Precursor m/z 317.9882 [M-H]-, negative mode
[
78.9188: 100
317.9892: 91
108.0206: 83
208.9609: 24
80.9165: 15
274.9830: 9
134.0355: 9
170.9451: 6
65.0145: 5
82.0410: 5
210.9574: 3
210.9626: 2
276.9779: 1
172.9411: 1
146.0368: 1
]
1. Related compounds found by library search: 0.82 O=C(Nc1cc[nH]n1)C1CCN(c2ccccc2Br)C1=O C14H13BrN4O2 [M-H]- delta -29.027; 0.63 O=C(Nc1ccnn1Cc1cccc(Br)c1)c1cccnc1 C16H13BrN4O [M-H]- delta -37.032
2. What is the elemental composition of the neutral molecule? C13H10BrN3O2
3. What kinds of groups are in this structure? amide; benzene ring; pyrazole; aryl bromide
4. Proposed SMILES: c1cc(Br)cc2c1OCC(C(=O)Nc1cc[nH]n1)=C2
5. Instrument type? Bruker timsTOF Pro 2
6. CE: stepped 20/40/60 eV
7. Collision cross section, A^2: 162.0
